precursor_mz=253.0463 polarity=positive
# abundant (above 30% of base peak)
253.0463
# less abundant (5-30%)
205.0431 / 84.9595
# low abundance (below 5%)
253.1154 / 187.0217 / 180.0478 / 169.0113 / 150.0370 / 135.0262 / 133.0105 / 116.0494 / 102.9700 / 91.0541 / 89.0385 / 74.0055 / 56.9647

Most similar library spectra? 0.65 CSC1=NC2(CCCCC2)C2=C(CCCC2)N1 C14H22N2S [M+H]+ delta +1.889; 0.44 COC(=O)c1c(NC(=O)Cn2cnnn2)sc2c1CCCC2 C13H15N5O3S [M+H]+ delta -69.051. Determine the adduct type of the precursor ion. [M+H]+. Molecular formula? C11H12N2OS2. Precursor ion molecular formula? C11H13N2OS2+. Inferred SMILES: CSc1nc2sc3c(c2c(=O)[nH]1)CCCC3. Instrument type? Orbitrap ID-X, MSn scans merged into one pseudo-MS2. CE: NCE 20/40/45/60 merged.
